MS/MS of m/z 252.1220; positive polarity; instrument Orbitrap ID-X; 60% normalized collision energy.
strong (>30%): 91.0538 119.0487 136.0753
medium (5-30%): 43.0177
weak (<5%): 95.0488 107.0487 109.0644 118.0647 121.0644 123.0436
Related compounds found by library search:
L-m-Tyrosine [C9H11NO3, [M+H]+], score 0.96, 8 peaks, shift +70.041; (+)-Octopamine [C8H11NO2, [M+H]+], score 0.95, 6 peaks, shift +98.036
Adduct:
[M+H]+
Which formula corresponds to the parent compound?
C13H17NO4
Substructure-indicative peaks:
136.0753 = tyrosine immonium; 107.0487 = hydroxybenzyl; 91.0538 = benzyl/tropylium
RDBE:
6
What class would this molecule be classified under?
Amino acids, peptides, and analogues
Functional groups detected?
ester, amide, phenol, benzene ring
Annotation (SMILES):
O=C(C)NC(Cc1ccc(O)cc1)C(=O)OCC
